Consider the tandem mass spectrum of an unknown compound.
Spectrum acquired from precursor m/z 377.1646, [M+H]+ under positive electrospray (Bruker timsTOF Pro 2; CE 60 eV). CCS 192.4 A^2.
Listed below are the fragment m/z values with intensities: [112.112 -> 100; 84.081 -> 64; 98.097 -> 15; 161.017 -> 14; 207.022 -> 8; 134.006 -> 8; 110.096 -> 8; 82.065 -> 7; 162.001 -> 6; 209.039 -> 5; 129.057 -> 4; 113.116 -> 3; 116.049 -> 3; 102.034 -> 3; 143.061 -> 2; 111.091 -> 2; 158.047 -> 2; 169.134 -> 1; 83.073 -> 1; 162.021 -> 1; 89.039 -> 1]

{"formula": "C18H24N4O3S", "groups": "amide; tertiary amine; sulfonamide; benzene ring; pyridine; pyrrolidine", "smiles": "CCN1CCCC1CN(C)C(=O)c1nccc2c(S(N)(=O)=O)cccc12", "name": "N-[(1-ethylpyrrolidin-2-yl)methyl]-N-methyl-5-sulfamoylisoquinoline-1-carboxamide"}
